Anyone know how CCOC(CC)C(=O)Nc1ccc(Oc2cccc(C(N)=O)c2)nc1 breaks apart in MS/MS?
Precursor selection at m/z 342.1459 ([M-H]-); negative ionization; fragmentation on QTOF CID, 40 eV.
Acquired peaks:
108.034(31) [C5H4N2O-]
134.062(2)
135.020(100) [C6H3N2O2-]
136.043(6) [C7H6NO2-]
176.058(2) [C9H8N2O2-]
177.068(4) [C9H9N2O2-]
185.072(20) [C11H9N2O-]
201.067(4)
223.109(16) [C11H15N2O3-]
226.061(5) [C12H8N3O2-]
228.078(84) [C12H10N3O2-]
229.060(5)
284.068(5) [C14H10N3O4-]
296.103(9) [C16H14N3O3-]
314.115(4) [C16H16N3O4-]
342.146(17) [C18H20N3O4-]
CCS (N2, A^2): 189.0
